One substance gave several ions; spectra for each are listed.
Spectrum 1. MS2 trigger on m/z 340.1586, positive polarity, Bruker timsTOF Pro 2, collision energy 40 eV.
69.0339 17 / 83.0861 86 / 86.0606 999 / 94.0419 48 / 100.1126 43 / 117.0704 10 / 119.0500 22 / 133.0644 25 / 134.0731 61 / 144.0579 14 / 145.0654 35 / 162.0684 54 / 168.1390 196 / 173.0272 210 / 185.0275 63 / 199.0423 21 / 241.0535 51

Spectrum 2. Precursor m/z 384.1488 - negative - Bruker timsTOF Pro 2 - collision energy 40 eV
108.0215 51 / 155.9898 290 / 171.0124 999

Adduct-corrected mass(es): 339.1513 from 340.1586 as [M+H]+, 339.1506 from 384.1488 as [M+HCOO]-.
1. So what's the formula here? C17H25NO4S
2. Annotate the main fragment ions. from the [M+H]+ precursor, 185.0275 C8H9O3S+, 173.0272 C7H9O3S+, 168.1390 C10H18NO+, 86.0606 C4H8NO+, 83.0861 C6H11+
3. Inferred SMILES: CS(=O)(=O)c1ccc(OCCCC(=O)NC2CCCCC2)cc1
